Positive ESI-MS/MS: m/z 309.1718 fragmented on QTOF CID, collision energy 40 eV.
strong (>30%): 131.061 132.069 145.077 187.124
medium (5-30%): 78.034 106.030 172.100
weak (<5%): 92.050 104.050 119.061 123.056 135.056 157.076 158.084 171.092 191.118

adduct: [M+H]+
formula: C18H20N4O
smiles: CC(C)CC(NC(=O)c1ccccn1)c1nc2ccccc2[nH]1
